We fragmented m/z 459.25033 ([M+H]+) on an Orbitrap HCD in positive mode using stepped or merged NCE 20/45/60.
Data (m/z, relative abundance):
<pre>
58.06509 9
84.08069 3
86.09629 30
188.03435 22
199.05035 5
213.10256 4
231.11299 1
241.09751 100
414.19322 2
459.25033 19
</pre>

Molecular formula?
C26H30N6O2
Any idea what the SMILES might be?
CC1CCNC(=O)c2cc3ccc(C(=O)Nc4nc5ccccc5n4CCCN(C)C)cc3n21
